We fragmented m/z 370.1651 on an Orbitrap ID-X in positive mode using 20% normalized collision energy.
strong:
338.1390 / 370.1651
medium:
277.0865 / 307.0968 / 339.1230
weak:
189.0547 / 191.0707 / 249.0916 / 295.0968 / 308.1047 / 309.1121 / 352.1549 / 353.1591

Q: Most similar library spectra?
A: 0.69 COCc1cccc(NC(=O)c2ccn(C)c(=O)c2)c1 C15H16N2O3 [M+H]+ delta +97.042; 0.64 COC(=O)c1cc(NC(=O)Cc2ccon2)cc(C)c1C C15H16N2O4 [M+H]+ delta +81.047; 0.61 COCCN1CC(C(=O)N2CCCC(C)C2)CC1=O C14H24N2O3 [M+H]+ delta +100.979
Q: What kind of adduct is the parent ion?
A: [M+H]+
Q: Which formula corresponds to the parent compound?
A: C21H23NO5
Q: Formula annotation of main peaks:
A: 339.1230 C20H19O5+, 338.1390 C20H20NO4+, 307.0968 C19H15O4+
Q: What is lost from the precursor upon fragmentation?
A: CH5N (methylamine) to 339.1230, CH4O (methanol) to 338.1390
Q: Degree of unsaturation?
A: 11
Q: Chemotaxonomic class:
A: Organoheterocyclic compounds > Benzazepines
Q: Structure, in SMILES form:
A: COc1cc2c(cc1O)C1(OC)Cc3ccc4c(c3C1N(C)CC2)OCO4
Q: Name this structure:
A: Fumaritridine
Q: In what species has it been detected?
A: Fumaria rostellata
